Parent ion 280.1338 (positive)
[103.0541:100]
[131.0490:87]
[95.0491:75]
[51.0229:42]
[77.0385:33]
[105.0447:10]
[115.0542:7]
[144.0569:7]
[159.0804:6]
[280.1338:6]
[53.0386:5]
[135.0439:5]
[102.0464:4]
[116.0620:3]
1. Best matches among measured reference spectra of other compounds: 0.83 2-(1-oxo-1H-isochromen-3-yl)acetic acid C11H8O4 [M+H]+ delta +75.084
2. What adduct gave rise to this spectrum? [M+H-H2O]+
3. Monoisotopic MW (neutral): 297.1365
4. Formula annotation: C18H19NO3
5. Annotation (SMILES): COc1ccc(C(O)CNC(=O)C=Cc2ccccc2)cc1
6. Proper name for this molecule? (-)-aegeline
7. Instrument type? Orbitrap ID-X, MSn scans merged into one pseudo-MS2
8. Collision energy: merged NCE 15/20/40/60
